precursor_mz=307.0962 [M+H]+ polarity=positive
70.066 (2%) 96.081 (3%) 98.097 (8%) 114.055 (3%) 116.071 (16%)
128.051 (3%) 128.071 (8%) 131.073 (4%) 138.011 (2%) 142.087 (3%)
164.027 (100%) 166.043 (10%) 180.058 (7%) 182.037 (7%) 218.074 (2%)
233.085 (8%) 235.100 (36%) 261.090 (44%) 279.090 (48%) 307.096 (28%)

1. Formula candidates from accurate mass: C14H15ClN4O2 (+1.9 ppm), C11H21ClF2O3S (+6.9 ppm), C11H18F4O3S (-7.7 ppm), C7H11F5N6O2 (+8.4 ppm), C8H20Cl2N4O4 (+9.0 ppm); 66 CHNOPSFCl formulas within 10 ppm
2. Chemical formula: C14H15ClN4O2
3. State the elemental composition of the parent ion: C14H16ClN4O2+
4. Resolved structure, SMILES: O=C(O)C1CCCN1Cc1cn(-c2ccc(Cl)cc2)nn1
5. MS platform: Bruker timsTOF Pro 2
6. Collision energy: 20 eV
7. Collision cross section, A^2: 174.3
